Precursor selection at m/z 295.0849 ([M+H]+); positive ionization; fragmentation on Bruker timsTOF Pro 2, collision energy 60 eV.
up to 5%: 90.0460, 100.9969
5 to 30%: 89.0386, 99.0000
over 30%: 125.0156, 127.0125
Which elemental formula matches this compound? C14H15ClN2O3. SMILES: CCN(Cc1nc(C(=O)O)co1)Cc1ccccc1Cl. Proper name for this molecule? 2-({[(2-chlorophenyl)methyl](ethyl)amino}methyl)-1,3-oxazole-4-carboxylic acid.
